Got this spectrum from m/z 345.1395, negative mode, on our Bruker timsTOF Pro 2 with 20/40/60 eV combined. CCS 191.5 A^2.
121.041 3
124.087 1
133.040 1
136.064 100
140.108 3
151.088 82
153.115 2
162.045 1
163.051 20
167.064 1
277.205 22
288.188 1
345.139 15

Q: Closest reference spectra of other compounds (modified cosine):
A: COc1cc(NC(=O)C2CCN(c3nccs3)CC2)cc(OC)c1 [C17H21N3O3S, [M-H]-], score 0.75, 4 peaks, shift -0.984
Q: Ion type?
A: [M-H]-
Q: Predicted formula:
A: C17H22N4O2S
Q: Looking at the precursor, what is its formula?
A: C17H21N4O2S-
Q: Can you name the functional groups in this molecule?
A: methoxy; urea; pyridine; pyrrolidine; thiazole
Q: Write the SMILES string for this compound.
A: c1(CC)nc(OC)ccc1NC(=O)N1CCC(c2nc(C)cs2)C1
